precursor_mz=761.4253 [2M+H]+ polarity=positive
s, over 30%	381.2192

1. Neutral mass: 380.2100
2. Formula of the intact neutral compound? C23H28N2O3
3. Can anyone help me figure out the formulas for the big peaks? 381.2192 C23H29N2O3+
4. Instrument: Bruker timsTOF Pro 2
5. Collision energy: 20 eV
6. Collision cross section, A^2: 273.2
